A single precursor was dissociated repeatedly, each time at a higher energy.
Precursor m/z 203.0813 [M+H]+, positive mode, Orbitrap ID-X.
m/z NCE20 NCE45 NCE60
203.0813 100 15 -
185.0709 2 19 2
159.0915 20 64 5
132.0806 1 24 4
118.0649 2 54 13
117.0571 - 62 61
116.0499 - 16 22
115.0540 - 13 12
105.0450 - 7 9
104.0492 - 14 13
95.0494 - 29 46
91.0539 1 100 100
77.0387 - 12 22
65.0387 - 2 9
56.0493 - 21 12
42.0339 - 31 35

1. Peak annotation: 185.0709 C11H9N2O+, 159.0915 C10H11N2+, 77.0387 C6H5+
2. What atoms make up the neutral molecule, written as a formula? C11H10N2O2
3. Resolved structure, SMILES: Cn1nc(-c2ccccc2)cc1C(=O)O
